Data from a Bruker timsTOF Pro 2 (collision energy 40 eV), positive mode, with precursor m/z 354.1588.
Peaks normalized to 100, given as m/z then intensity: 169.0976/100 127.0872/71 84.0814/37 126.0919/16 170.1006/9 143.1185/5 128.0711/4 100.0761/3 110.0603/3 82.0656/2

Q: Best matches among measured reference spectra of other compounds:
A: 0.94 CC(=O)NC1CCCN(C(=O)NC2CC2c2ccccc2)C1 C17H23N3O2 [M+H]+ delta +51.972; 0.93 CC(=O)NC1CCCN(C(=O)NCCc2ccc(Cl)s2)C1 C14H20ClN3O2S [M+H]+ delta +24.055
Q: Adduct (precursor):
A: [M+H]+
Q: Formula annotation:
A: C17H24ClN3O3
Q: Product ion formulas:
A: 169.0976 C8H13N2O2+; 143.1185 C7H15N2O+; 127.0872 C6H11N2O+; 126.0919 C7H12NO+; 84.0814 C5H10N+
Q: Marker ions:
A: 84.0814 = tetrahydropyridinium (piperidine type)
Q: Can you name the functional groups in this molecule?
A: amide, methoxy, urea, benzene ring, piperidine, aryl chloride
Q: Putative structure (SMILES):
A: C1CC(NC(C)=O)CN(C(=O)NCC(OC)c2ccc(Cl)cc2)C1
Q: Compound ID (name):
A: N-[2-(4-chlorophenyl)-2-methoxyethyl]-3-acetamidopiperidine-1-carboxamide
